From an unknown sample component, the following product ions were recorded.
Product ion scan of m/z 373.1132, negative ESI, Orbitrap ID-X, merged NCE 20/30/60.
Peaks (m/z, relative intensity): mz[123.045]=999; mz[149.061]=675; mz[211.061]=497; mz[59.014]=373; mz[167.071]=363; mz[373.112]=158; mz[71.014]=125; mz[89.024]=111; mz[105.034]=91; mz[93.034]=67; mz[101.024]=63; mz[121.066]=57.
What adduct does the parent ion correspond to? [M-H]-. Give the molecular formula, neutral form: C16H22O10. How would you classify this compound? Lipids and lipid-like molecules > Prenol lipids > Terpene glycosides. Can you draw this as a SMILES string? O=C(O)C1=COC(OC2OC(CO)C(O)C(O)C2O)C2C(CO)=CCC12. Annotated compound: Geniposidic acid. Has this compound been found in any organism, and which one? Eucommia ulmoides, Gardenia jasminoides, Galium mollugo and others.
